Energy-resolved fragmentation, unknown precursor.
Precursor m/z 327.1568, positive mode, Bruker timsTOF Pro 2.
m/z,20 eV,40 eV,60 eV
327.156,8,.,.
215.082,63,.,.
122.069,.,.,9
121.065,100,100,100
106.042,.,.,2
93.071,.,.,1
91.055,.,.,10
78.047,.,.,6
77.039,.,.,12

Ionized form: [M+H]+
Which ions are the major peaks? 215.082 C12H11N2O2+, 121.065 C8H9O+, 91.055 C7H7+, 77.039 C6H5+
Which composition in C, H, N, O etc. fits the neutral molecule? C16H18N6O2
Predicted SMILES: C(=O)(c1cnn(Cc2ccc(OC)cc2)c1)N(C)Cc1nnc[nH]1
